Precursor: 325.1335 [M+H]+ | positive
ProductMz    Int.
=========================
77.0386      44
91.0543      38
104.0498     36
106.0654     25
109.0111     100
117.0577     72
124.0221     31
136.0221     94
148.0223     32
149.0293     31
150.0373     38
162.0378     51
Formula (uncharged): C14H20N4O3S
Annotate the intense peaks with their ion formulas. 162.0378 C9H8NS+; 150.0373 C8H8NS+; 136.0221 C7H6NS+; 117.0577 C8H7N+; 77.0386 C6H5+
Precursor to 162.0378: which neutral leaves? C5H13N3O3
Fingerprint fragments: 77.0386 = phenyl
Structure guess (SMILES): NS(=O)(=O)c1ccccc1N1CCN(C(=O)NC2CC2)CC1
Instrument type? Bruker timsTOF Pro 2
Energy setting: 60 eV
CCS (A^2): 170.6
